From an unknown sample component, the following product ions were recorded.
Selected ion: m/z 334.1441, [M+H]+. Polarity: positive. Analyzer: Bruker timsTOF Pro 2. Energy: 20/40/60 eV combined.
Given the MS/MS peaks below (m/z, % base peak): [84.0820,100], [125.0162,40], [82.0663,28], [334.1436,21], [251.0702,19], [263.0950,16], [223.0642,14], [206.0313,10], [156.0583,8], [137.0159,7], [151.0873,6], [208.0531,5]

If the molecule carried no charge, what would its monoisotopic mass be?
333.1356
Any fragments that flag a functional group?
125.0162 = chlorobenzyl; 84.0820 = tetrahydropyridinium (piperidine type)
Predicted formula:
C16H20ClN5O
Notes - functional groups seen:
amide; secondary amine; benzene ring; piperidine; aryl chloride
SMILES:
CN(Cc1cccc(Cl)c1)C(=O)c1cn(C2CCNCC2)nn1
